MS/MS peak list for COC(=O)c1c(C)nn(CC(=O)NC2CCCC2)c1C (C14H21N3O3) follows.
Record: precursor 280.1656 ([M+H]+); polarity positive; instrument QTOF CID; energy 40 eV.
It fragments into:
98.0598 : 2
108.0450 : 3
109.0764 : 4
123.0556 : 2
135.0559 : 12
138.0553 : 9
155.0812 : 4
167.0819 : 100
194.0927 : 6
212.1031 : 2
Collision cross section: 171.9
